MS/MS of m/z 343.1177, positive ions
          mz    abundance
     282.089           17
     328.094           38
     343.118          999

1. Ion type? [M+H]+
2. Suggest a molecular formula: C19H18O6
3. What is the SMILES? COc1ccc(-c2cc(=O)c3c(OC)c(OC)c(OC)cc3o2)cc1
4. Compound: Scutellarein tetramethyl ether
5. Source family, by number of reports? Lamiaceae
6. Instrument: Orbitrap ID-X
7. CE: NCE 20%
